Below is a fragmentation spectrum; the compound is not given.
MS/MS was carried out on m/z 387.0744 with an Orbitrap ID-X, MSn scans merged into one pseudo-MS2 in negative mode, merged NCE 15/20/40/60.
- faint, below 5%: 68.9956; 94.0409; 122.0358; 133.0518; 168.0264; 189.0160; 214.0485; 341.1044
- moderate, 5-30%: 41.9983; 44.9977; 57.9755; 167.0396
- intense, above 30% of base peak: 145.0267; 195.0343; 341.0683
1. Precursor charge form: [M+HCOO]-
2. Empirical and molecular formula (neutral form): C14H13F3N4OS
3. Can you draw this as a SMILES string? Cc1nnc(N2CC(NC(=O)c3ccccc3C(F)(F)F)C2)s1
4. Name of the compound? N-[1-(5-Methyl-1,3,4-thiadiazol-2-yl)azetidin-3-yl]-2-(trifluoromethyl)benzamide
